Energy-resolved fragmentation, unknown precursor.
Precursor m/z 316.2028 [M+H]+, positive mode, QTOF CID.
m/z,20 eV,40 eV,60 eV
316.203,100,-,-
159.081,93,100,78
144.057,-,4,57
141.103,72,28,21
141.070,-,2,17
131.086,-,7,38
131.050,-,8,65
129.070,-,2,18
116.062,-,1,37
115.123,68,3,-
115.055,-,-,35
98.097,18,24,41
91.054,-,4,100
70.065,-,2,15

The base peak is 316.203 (C18H26N3O2+) when the collision energy is low and 91.054 (C7H7+) when it is high.
Question: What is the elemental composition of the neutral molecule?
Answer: C18H25N3O2
Question: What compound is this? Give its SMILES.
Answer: Cc1c(C(C)NC(=O)NC2CCN(C)CC2)oc2ccccc12
